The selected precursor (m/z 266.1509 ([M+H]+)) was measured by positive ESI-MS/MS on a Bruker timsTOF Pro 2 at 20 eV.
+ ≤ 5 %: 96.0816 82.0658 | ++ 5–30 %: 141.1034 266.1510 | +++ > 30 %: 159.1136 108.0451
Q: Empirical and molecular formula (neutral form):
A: C13H19N3O3
Q: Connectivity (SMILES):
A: Cc1[nH]ccc1C(=O)N1CCCC(O)(CC(N)=O)C1
